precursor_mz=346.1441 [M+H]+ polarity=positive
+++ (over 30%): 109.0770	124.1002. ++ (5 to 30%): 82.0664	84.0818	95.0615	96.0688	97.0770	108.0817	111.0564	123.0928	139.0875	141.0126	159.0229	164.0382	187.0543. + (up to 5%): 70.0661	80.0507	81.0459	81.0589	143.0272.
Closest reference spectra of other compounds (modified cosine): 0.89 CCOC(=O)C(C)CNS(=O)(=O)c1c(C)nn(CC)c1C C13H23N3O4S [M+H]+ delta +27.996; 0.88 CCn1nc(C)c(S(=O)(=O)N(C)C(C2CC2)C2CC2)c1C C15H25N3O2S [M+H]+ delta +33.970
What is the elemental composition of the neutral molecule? C14H23N3O5S
Write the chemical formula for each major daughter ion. 124.1002 C7H12N2+, 109.0770 C6H9N2+, 95.0615 C5H7N2+
What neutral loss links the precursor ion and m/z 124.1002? C7H12NO5S
What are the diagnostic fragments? 84.0818 = tetrahydropyridinium (piperidine type)
Predicted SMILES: OC(=O)COC1CCN(S(=O)(=O)c2c(C)nn(CC)c2C)CC1
Which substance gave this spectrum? 2-({1-[(1-ethyl-3,5-dimethyl-1H-pyrazol-4-yl)sulfonyl]piperidin-4-yl}oxy)acetic acid
Instrument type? Bruker timsTOF Pro 2
Collision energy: 60 eV
CCS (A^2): 175.6
